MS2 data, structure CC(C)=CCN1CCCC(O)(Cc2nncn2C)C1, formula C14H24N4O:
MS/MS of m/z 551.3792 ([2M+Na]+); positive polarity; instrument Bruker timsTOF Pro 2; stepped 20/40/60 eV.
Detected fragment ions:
287.1845:100[C14H24N4NaO+] 190.1204:9[C10H17NNaO+] 200.1052:2
CCS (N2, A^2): 237.9
